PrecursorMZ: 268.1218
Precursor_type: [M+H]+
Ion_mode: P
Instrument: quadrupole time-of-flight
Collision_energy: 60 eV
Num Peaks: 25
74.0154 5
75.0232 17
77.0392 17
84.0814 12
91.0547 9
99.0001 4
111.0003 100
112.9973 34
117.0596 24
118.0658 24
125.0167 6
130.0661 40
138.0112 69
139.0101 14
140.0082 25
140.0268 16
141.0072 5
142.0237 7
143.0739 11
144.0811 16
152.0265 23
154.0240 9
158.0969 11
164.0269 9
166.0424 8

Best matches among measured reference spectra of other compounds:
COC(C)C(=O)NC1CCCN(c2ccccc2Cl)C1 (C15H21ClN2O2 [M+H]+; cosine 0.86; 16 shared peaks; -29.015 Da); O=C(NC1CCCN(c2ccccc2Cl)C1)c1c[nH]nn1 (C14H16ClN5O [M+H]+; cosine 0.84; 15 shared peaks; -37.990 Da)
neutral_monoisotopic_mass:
267.1138
Which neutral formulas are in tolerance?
C13H18ClN3O (+2.6 ppm), C11H14FN5O2 (+5.1 ppm), C9H22N3O2PS (-9.4 ppm); 17 CHNOPSFCl formulas within 10 ppm
Top-ranked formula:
C13H18ClN3O
Substructure-indicative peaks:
84.0814 = tetrahydropyridinium (piperidine type), 77.0392 = phenyl
RDBE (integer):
6
Structure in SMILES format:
CNC(=O)NC1CCCN(c2ccccc2Cl)C1
